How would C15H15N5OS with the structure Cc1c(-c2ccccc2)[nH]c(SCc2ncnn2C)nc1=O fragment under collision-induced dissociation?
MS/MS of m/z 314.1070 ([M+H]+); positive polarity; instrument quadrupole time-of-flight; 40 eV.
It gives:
96.056	100
128.028	15
187.087	21
226.098	24
231.060	24
253.110	59
280.120	47
281.127	42
